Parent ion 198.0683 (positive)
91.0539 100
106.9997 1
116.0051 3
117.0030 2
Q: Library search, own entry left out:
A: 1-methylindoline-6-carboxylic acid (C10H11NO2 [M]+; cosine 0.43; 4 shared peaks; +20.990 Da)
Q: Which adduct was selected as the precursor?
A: [M+H]+
Q: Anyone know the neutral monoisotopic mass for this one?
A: 197.0607
Q: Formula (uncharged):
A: C10H12ClNO
Q: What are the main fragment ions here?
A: 91.0539 C7H7+
Q: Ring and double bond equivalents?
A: 5
Q: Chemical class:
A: Benzenoids > Benzene and substituted derivatives
Q: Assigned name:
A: Beclamide
Q: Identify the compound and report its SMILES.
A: c1ccc(CNC(=O)CCCl)cc1
Q: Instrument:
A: Orbitrap ID-X
Q: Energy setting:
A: NCE 30
